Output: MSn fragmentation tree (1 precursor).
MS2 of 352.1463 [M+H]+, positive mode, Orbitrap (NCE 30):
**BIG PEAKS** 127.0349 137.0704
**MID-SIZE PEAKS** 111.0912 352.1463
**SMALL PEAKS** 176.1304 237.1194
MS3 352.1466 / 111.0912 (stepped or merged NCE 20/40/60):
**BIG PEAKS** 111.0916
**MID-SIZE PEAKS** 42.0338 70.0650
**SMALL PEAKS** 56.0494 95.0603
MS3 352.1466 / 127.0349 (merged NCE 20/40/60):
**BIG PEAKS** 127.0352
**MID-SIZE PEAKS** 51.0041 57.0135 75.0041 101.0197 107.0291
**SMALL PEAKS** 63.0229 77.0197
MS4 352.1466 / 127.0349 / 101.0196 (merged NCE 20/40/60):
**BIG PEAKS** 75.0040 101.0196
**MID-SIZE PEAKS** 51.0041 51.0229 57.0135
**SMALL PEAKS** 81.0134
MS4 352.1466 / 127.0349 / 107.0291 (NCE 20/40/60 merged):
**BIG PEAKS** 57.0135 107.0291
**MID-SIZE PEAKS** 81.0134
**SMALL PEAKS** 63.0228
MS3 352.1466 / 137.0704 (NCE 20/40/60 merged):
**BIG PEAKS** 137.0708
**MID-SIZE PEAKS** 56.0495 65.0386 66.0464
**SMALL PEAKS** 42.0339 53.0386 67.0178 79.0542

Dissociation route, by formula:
C17H20F2N3O3+, minus C11H9F2NO3 gives C6H11N2+
C17H20F2N3O3+, minus C10H15N3O3 gives C7H5F2+, minus C2H2 gives C5H3F2+
C17H20F2N3O3+, minus C10H15N3O3 gives C7H5F2+, minus FH gives C7H4F+
C17H20F2N3O3+, minus C10H11F2NO2 gives C7H9N2O+
- Predicted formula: C17H19F2N3O3
- Annotation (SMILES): O=C(c1c(C)nn(C)c1C)N(CCC(=O)O)Cc1ccc(F)c(F)c1
